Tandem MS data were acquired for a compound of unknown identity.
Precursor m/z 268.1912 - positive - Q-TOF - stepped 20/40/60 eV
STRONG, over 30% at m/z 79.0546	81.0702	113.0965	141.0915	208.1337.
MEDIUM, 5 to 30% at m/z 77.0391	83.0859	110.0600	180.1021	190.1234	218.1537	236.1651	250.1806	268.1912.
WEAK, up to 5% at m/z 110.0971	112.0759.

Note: [M+H]+ assumed; M = 268.1912 - 1.0073 = 267.1839 Da.
8 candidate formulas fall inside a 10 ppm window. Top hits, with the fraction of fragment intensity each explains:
C8H25N7OS -0.8 ppm, 60%
C15H25NO3 +1.8 ppm, 95%
C9H26N5O2P +5.7 ppm, 45%
C13H22FN5 -7.5 ppm, 37%
Fragment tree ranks C15H25NO3 first (+1.8 ppm, RDBE 4).
Breaking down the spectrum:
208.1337 C12H18NO2+, loss of C3H8O
141.0915 C8H13O2+, loss of C7H13NO
113.0965 C7H13O+, loss of C8H13NO2
81.0702 C6H9+, loss of C9H17NO3
79.0546 C6H7+, loss of C9H19NO3
Bond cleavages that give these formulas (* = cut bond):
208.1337 *C1(C(=O)N2CCC(O)(C3CC3)C2)CCC1
141.0915 *C(=O)C1(CCOC)CCC1
113.0965 *C1(CCOC)CCC1
81.0702 *CCC1(*)CCC1
Identified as 3-cyclopropyl-1-[1-(2-methoxyethyl)cyclobutanecarbonyl]pyrrolidin-3-ol (C15H25NO3); SMILES: COCCC1(C(=O)N2CCC(O)(C3CC3)C2)CCC1
